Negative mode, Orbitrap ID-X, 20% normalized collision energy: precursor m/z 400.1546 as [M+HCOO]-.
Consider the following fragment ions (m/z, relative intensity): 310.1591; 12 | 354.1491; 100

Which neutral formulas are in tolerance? C16H25N3O4S (-0.5 ppm), C9H19F6N7O (+2.4 ppm), C17H26FN3S2 (+3.3 ppm), C18H26ClNO4 (+3.8 ppm); 29 CHNOPSFCl formulas within 5 ppm. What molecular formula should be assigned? C16H25N3O4S. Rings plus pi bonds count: 6. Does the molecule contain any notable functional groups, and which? carboxylic acid, amide, urea, thioether, piperidine, pyrrolidine. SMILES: O=C(NC1CSC(C(=O)O)C1)C1CCN(C(=O)N2CCCC2)CC1.
